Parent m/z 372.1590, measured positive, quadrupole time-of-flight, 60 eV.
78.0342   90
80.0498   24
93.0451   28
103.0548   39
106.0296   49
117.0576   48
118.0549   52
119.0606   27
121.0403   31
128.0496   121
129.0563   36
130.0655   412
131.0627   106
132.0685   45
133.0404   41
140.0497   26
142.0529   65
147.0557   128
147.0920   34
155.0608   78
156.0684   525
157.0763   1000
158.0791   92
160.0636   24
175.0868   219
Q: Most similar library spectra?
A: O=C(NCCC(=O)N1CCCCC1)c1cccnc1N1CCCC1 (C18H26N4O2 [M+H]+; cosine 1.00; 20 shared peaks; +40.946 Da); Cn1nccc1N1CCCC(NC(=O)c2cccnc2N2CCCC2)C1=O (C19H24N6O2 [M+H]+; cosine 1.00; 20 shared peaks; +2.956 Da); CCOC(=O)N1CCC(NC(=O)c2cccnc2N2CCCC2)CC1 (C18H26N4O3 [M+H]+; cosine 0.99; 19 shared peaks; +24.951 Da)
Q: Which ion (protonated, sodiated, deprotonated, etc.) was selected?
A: [M+H]+
Q: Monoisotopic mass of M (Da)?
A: 371.1513
Q: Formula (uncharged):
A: C19H22ClN5O
Q: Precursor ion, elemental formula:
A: C19H23ClN5O+
Q: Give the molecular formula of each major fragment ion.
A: 157.0763 C10H9N2+, 156.0684 C10H8N2+, 130.0655 C9H8N+
Q: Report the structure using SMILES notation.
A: O=C(c1cccnc1N1CCCC1)N1CCN(c2ccncc2Cl)CC1
Q: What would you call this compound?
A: 1-(3-chloropyridin-4-yl)-4-[2-(pyrrolidin-1-yl)pyridine-3-carbonyl]piperazine
